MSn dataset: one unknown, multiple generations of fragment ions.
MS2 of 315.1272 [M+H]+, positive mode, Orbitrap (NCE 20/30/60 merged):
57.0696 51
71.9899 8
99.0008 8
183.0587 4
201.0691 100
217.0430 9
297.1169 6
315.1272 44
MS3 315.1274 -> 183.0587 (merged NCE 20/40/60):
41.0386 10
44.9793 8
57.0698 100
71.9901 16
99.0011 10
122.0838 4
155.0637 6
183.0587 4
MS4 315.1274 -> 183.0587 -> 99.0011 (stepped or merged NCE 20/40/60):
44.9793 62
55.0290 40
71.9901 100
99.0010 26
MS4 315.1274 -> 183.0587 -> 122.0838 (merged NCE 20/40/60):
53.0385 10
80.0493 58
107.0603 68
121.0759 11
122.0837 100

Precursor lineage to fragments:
C16H19N4OS+ -(C8H8N2)-> C8H11N2OS+ -(C5H8O)-> C3H3N2S+
formula	C16H18N4OS
smiles	CC(C)CNc1nc(C(=O)Nc2cccc3[nH]ccc23)cs1
